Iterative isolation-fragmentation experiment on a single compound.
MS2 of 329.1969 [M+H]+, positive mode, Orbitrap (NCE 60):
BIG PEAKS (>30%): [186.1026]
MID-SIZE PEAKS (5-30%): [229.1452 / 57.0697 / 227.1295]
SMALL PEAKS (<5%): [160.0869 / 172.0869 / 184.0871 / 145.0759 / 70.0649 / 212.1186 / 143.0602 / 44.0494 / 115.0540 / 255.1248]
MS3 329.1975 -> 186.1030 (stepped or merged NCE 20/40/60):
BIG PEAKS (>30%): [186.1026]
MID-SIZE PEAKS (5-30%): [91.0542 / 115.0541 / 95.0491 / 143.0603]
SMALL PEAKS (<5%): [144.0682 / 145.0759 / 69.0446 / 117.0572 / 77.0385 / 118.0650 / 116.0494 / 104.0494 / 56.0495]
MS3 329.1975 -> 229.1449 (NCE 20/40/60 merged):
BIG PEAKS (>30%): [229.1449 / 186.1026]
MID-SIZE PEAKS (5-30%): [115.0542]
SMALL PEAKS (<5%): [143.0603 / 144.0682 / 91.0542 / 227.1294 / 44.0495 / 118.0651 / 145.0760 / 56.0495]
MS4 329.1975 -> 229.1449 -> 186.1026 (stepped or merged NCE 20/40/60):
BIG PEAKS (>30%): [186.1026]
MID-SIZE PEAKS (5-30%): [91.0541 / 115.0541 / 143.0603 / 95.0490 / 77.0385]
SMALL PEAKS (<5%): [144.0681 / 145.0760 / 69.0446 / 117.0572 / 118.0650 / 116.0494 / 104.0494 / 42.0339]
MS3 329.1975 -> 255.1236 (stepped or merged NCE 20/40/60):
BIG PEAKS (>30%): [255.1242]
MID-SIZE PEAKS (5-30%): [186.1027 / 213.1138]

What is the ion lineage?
C18H25N4O2+ -(C7H13NO2)-> C11H12N3+
C18H25N4O2+ -(C5H8O2)-> C13H17N4+ -(C2H5N)-> C11H12N3+
C18H25N4O2+ -(C4H10O)-> C14H15N4O+
1. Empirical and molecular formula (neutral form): C18H24N4O2
2. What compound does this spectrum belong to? tert-butyl 4-(3-phenyl-1H-pyrazol-5-yl)piperazine-1-carboxylate
3. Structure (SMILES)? CC(C)(C)OC(=O)N1CCN(c2cc(-c3ccccc3)[nH]n2)CC1
